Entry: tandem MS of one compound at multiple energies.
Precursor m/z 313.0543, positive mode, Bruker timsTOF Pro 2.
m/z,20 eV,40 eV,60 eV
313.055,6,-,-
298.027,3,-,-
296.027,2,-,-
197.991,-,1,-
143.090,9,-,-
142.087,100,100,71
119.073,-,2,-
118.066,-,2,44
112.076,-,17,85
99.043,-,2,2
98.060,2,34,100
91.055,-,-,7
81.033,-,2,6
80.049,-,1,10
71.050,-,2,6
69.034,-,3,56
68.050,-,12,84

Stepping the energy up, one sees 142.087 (C7H12NO2+) lose its lead to 98.060 (C5H8NO+).
1. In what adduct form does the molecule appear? [M+H]+
2. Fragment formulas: 142.087 C7H12NO2+; 118.066 C8H8N+; 112.076 C6H10NO+; 98.060 C5H8NO+; 80.049 C5H6N+; 69.034 C4H5O+; 68.050 C4H6N+
3. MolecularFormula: C13H17BrN2O2
4. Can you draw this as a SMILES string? O=C(NCCNc1cccc(Br)c1)C1CCOC1
